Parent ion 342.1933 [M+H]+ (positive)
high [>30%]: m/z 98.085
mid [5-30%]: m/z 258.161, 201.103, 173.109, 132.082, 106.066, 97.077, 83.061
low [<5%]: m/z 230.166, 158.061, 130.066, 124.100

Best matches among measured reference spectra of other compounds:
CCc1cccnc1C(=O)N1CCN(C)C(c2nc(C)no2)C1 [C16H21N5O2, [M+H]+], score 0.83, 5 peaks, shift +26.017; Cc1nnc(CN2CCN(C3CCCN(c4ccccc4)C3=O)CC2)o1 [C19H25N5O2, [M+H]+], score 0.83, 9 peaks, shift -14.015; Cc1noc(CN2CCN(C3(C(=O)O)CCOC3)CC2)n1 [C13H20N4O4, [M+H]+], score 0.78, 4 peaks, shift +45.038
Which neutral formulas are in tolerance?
C13H26F3N5S (-0.2 ppm), C18H23N5O2 (+2.5 ppm), C14H31NO6S (-3.5 ppm); 32 CHNOPSFCl formulas within 10 ppm
Elemental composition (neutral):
C18H23N5O2
Major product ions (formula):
258.161 C15H20N3O+; 132.082 C9H10N+; 98.085 C5H10N2+
Structure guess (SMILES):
Cc1nc(CN2CCN(C3CCc4ccccc4NC3=O)CC2)no1
Which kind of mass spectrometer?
Bruker timsTOF Pro 2
Which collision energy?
40 eV
Collision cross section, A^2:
184.4
